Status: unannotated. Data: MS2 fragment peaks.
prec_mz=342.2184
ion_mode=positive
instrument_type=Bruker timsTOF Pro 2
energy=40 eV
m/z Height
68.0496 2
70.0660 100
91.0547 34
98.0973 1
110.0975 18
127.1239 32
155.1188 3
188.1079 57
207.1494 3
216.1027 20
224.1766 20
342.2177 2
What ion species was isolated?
[M+H]+
So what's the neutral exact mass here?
341.2103
Which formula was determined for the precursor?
C20H28N3O2+
Identify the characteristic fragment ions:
91.0547 = benzyl/tropylium, 70.0660 = pyrrolinium (proline/pyrrolidine immonium)
So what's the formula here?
C20H27N3O2
Can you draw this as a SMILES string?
O=C(C1CCCN1C(=O)Cc1ccccc1)N1CCC2(CCCN2)C1
Name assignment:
1-(2-{1,7-diazaspiro[4.4]nonane-7-carbonyl}pyrrolidin-1-yl)-2-phenylethan-1-one
